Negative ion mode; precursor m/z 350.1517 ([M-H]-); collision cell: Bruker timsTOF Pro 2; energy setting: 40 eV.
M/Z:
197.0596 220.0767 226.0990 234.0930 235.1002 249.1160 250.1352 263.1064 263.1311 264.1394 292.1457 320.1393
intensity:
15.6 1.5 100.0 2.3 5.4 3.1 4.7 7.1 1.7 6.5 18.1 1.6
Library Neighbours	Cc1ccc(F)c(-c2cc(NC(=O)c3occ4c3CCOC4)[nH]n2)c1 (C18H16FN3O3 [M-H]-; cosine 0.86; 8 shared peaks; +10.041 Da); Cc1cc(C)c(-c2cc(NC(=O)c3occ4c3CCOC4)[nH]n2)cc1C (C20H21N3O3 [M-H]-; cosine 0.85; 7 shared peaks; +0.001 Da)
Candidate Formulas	C20H21N3O3 (+2.0 ppm), C9H24ClF2N7O3 (-2.1 ppm), C10H22FN9O2S (-3.3 ppm); 51 CHNOPSFCl formulas within 10 ppm
Formula	C20H21N3O3
Fragments	292.1457 C18H18N3O-; 250.1352 C16H16N3-; 226.0990 C13H12N3O-
Groups	amide; benzene ring; furan; pyrazole
Smiles	CCCc1ccc(-c2cc(NC(=O)c3occ4c3CCOC4)[nH]n2)cc1
